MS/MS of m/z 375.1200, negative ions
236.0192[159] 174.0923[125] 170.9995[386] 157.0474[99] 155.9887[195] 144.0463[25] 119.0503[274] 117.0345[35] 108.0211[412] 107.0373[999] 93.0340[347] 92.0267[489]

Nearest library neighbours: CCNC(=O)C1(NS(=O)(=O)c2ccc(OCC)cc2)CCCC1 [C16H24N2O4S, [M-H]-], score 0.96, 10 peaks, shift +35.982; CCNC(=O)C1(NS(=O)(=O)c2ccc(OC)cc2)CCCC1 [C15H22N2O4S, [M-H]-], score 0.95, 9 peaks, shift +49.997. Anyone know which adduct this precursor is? [M-H]-. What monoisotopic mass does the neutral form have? 376.1268. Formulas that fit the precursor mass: C16H28ClF3S2 (-0.1 ppm), C24H18F2O2 (-0.6 ppm), C16H22F2N2O4S (+1.2 ppm), C22H20N2O2S (+7.3 ppm); 130 CHNOPSFCl formulas within 10 ppm. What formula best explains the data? C16H22F2N2O4S. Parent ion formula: C16H21F2N2O4S-. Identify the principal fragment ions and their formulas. 157.0474 C8H7F2O-; 155.9887 C6H4O3S-; 119.0503 C8H7O-; 117.0345 C8H5O-; 107.0373 C6H5NO-; 93.0340 C6H5O-; 92.0267 C6H4O-. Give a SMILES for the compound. CCNC(=O)C1(NS(=O)(=O)c2ccc(OCC(F)F)cc2)CCCC1. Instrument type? Bruker timsTOF Pro 2. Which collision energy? 60 eV. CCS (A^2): 187.7.
